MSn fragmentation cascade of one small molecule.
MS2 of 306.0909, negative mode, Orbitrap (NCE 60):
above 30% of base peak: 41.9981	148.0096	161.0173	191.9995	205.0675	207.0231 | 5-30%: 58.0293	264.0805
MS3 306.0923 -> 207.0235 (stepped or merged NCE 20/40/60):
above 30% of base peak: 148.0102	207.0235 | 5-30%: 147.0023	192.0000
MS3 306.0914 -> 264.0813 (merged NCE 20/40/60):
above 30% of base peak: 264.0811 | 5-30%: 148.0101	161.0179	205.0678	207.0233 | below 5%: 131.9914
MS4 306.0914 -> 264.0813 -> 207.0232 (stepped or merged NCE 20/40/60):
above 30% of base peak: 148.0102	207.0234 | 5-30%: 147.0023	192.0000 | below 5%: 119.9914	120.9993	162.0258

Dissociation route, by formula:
C14H16N3O3S- -(C5H9NO)-> C9H7N2O2S-
C14H16N3O3S- -(C2H2O)-> C12H14N3O2S- -(C3H7N)-> C9H7N2O2S-
ADDUCT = [M-H]-
FORMULA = C14H17N3O3S
SMILES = O(C)C(=O)c1cnc(NCCCNC(C)=O)c2ccsc12
